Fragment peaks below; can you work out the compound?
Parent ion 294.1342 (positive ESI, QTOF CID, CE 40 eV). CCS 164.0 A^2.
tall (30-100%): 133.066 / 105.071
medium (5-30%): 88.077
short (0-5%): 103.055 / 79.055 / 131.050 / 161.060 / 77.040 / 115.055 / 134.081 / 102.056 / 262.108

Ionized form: [M+H]+
So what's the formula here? C15H19NO5
Report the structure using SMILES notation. COCCC(NC(=O)C1CCOc2ccccc21)C(=O)O
